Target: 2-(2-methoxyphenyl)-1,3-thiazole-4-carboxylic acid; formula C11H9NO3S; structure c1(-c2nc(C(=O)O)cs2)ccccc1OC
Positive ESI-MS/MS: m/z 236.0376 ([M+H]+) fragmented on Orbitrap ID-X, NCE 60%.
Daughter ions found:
strong (>30%): 56.9791 91.0539 104.0491 137.0052 175.0084
medium (5-30%): 44.9792 77.0382 95.0488 103.0539 105.0332 116.0491 118.0410 119.0488 133.0519 146.0597 190.0319
